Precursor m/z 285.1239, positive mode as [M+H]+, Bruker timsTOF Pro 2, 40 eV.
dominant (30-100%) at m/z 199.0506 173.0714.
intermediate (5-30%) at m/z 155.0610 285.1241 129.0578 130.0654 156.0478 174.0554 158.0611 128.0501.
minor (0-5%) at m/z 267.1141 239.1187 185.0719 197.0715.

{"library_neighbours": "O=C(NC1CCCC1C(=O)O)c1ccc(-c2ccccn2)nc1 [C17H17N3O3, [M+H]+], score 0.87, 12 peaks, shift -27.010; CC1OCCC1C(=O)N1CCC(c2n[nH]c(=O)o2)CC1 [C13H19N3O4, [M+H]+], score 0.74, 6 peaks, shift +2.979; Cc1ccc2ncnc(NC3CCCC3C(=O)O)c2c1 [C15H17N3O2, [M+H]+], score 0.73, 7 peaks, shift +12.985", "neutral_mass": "284.1161", "formula": "C16H16N2O3", "fragments": "173.0714 C10H9N2O+; 158.0611 C10H8NO+; 155.0610 C10H7N2+; 130.0654 C9H8N+; 129.0578 C9H7N+", "smiles": "c1cc2ncccc2cc1C(=O)NC1CCCC1C(=O)O"}
